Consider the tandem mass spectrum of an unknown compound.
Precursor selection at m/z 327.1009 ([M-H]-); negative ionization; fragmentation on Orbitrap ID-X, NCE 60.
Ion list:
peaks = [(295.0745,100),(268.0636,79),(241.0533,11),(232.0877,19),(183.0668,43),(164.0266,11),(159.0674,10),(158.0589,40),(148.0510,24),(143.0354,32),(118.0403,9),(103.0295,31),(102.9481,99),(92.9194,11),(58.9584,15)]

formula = C17H17ClN4O
groups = methoxy, aniline nitrogen, benzene ring, pyridine, pyrimidine, aryl chloride
smiles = COC(C)(CNc1ncnc2cnccc12)c1cccc(Cl)c1
